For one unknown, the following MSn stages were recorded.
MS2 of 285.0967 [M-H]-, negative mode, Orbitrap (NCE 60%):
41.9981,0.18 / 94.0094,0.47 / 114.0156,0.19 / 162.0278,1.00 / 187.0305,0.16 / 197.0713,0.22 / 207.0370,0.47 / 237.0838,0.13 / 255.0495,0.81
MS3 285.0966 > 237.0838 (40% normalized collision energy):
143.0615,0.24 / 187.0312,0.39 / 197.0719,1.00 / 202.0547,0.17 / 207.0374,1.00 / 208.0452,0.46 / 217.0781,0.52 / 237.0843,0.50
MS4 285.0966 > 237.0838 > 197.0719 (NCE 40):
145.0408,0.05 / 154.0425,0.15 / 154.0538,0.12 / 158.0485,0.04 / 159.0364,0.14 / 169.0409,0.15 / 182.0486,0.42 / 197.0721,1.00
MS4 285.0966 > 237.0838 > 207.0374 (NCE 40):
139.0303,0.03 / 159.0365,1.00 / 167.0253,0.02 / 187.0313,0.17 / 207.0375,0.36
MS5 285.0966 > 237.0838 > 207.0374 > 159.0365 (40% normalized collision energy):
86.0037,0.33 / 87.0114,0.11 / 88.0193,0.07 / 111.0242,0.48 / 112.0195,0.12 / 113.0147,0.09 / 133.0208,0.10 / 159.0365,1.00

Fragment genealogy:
C12H12F3N4O- -(FHN2)-> C12H11F2N2O- -(F2H2)-> C12H9N2O-
C12H12F3N4O- -(FHN2)-> C12H11F2N2O- -(C2H6)-> C10H5F2N2O-
1. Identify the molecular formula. C12H13F3N4O
2. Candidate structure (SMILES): CCC(C)C1=NN(c2ccc(C(F)(F)F)nn2)C(=O)C1
